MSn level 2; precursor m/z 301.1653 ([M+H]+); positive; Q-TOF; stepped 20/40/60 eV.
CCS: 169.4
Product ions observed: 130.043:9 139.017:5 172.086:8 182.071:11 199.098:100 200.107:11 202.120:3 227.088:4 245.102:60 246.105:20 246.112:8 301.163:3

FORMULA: C16H20N4O2
GROUPS: ester, aniline nitrogen, pyridine, pyrrolidine
SMILES: CC(C)(C)OC(=O)C1CCCN1c1ccc2nccnc2n1
NAME: tert-butyl (2S)-1-{pyrido[2,3-b]pyrazin-6-yl}pyrrolidine-2-carboxylate
